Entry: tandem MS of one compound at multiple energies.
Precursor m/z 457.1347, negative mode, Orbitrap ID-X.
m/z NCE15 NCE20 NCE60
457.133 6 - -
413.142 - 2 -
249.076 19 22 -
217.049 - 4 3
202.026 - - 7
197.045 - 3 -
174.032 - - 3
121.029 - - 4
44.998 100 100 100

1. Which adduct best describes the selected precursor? [M+HCOO]-
2. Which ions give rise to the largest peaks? 249.076 C13H13O5-, 44.998 CHO2-
3. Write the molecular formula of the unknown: C19H24O10
4. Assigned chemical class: Organic oxygen compounds > Organooxygen compounds > Carbohydrates and carbohydrate conjugates
5. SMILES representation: OC1C(Oc2c(CCC(=O)OC)cc3ccoc3c2OC)OC(CO)C(O)C1O
6. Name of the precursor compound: Cnidioside B methyl ester
